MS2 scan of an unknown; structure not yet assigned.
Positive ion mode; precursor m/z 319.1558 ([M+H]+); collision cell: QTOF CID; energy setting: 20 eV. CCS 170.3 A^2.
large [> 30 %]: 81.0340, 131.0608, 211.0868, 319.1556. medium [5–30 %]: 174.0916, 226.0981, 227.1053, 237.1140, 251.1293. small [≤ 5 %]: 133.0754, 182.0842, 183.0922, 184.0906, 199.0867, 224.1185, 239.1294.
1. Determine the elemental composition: C19H18N4O
2. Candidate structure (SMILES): c1ccc(CN(Cc2cn3ccccc3n2)Cc2ccco2)cn1
3. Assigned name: [(furan-2-yl)methyl]({imidazo[1,2-a]pyridin-2-yl}methyl)[(pyridin-3-yl)methyl]amine
